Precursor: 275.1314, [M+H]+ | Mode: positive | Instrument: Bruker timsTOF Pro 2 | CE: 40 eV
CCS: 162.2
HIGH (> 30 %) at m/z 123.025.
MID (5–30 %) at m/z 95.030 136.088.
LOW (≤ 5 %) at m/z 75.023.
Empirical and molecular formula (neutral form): C14H15FN4O
Moieties: amide, benzene ring, aryl fluoride
Putative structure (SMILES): c1(C(=O)NCc2nnc(C)n2C2CC2)ccccc1F
Name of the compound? N-[(4-cyclopropyl-5-methyl-4H-1,2,4-triazol-3-yl)methyl]-2-fluorobenzamide
